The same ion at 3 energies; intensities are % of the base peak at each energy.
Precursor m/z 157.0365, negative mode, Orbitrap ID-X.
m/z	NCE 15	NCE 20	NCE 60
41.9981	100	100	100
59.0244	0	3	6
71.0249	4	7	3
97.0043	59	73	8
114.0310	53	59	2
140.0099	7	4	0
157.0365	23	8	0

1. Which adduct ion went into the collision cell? [M-H]-
2. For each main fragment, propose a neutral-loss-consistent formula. 114.0310 C3H4N3O2-, 97.0043 C3HN2O2-, 41.9981 CNO-
3. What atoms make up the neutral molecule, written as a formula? C4H6N4O3
4. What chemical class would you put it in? Azoles / Imidazoles
5. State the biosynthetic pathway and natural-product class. Alkaloids; Pseudoalkaloids
6. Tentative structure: NC(=O)NC1NC(=O)NC1=O
7. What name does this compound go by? allantoin
8. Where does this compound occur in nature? Aristolochia mollissima, Aristolochia kaempferi, among others
